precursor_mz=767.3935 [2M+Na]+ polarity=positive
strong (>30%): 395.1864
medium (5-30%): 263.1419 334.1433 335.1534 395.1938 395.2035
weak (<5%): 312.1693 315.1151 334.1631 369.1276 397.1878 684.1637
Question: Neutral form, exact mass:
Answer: 372.2025
Question: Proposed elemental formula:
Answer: C19H27F3N2O2
Question: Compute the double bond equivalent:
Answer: 6
Question: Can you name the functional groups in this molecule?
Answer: amide, tertiary amine, piperidine, furan, trifluoromethyl
Question: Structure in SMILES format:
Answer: Cc1ccc(C2CCCCCN2CC(=O)N2CCCC(C(F)(F)F)C2)o1
Question: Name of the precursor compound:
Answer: 2-[2-(5-methylfuran-2-yl)azepan-1-yl]-1-[3-(trifluoromethyl)piperidin-1-yl]ethan-1-one
Question: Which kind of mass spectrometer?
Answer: Bruker timsTOF Pro 2
Question: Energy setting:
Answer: 20/40/60 eV combined
Question: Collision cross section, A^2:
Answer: 259.4
